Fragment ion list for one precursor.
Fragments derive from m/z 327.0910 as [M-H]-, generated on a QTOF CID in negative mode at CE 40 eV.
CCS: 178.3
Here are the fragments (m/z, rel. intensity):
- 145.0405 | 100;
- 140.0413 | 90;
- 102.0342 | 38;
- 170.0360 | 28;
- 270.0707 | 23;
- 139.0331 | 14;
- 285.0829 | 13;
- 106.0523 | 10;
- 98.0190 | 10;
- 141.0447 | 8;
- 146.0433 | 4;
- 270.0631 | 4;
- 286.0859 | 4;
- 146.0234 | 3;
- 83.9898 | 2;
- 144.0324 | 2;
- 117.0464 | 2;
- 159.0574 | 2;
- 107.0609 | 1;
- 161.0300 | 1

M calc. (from [M-H]-): 327.0910 + 1.0073 = 328.0983 Da
formula_candidates=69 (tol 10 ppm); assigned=C16H16N4O2S; error=-3.4 ppm; rdbe=11
Main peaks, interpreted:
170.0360 C9H4N3O-, loss of C7H11NOS
145.0405 C8H5N2O-, loss of C8H10N2OS
140.0413 C6H8N2S-, loss of C10H7N2O2
139.0331 C6H7N2S-, loss of C10H8N2O2
102.0342 C7H4N-, loss of C9H11N3O2S
Substructure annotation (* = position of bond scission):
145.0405 *c1nnc(-c2ccccc2*)o1
140.0413 *Nc1nc(CC)c(C)s1
139.0331 *Nc1nc(CC)c(C)s1
Formula C16H16N4O2S - structure CCc1nc(NC(=O)c2ccccc2-c2nnc(C)o2)sc1C.
